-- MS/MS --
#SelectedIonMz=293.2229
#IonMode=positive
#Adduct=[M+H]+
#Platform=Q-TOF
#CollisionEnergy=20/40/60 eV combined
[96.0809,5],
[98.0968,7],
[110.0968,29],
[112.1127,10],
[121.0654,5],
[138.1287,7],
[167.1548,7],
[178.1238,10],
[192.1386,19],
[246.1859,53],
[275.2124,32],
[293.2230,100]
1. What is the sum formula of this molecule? C17H28N2O2
2. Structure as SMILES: Cc1ccccc1OCCCN1CCC(O)(CCN)CC1
